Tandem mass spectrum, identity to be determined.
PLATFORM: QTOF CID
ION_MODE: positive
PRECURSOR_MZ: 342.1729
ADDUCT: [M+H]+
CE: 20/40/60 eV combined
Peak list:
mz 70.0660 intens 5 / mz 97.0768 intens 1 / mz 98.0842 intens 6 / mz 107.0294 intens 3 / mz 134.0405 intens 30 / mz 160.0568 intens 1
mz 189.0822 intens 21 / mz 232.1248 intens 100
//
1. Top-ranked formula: C18H20FN5O
2. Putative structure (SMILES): CN1CCN(Cc2ccc(C#N)c(F)c2)CC1c1nc(C2CC2)no1
